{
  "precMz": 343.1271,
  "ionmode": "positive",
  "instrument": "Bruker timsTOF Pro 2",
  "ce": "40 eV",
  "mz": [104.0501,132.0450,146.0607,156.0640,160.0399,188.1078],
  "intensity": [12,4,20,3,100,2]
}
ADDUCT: [M+H]+
NEUTRAL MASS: 342.1191
CANDIDATE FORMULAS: C8H20Cl2N10O (-0.1 ppm), C16H17F3N2O3 (+2.0 ppm), C9H14F4N8O2 (+6.5 ppm); 78 CHNOPSFCl formulas within 10 ppm
FORMULA: C16H17F3N2O3
FRAGMENTS: 160.0399 C9H6NO2+
RDBE: 8
GROUPS: amide; benzene ring; morpholine; trifluoromethyl
SMILES: Cc1nc2ccc(C(=O)N3CC(C(F)(F)F)OC(C)(C)C3)cc2o1
